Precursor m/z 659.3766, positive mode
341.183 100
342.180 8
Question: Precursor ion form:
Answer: [2M+Na]+
Question: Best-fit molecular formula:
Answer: C18H26N2O3
Question: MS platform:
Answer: Bruker timsTOF Pro 2
Question: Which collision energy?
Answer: 40 eV
Question: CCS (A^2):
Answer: 250.7
